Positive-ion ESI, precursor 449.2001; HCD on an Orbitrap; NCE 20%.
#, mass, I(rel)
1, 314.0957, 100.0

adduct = [M+H]+
neutral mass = 448.1933
formula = C25H28N4O2S
fragments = 314.0957 C16H16N3O2S+
rdbe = 14
groups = amide; thioether; benzene ring; pyridine; pyrimidine
smiles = Cc1cc(C)c(NC(=O)CSc2nc(=O)n(Cc3ccncc3)c3c2CCCC3)c(C)c1
